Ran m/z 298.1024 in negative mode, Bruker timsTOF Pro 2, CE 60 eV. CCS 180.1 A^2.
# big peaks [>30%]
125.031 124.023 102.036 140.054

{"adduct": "[M-H]-", "formula": "C16H17N3OS", "smiles": "CC(C)(C)c1csc(CNC(=O)c2ccc(C#N)cc2)n1", "name": "N-[(4-tert-butyl-1,3-thiazol-2-yl)methyl]-4-cyanobenzamide"}
